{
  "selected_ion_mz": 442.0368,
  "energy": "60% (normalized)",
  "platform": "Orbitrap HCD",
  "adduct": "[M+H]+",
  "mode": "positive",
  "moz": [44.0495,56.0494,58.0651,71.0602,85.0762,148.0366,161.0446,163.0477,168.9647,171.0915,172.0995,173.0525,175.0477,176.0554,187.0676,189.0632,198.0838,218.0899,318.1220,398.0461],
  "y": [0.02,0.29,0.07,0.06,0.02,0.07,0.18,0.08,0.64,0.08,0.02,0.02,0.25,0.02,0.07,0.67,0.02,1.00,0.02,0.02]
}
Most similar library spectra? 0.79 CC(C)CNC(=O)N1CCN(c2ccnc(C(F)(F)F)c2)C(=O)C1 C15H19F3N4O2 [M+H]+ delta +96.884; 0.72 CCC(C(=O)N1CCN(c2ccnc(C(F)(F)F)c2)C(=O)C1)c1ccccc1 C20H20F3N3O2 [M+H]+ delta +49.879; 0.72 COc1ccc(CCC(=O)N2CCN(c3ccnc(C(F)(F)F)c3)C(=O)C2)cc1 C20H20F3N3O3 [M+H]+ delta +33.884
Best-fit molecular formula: C18H15BrF3N3O2
Write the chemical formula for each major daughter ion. 218.0899 C9H11F3N3+; 189.0632 C8H8F3N2+; 168.9647 C7H6Br+
Substructure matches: amide; lactam; benzene ring; pyridine; piperazine; trifluoromethyl; aryl bromide
Deduced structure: O=C(Cc1ccccc1Br)N1CCN(c2ccnc(C(F)(F)F)c2)C(=O)C1
Compound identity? 4-[2-(2-Bromophenyl)acetyl]-1-[2-(trifluoromethyl)pyridin-4-yl]piperazin-2-one
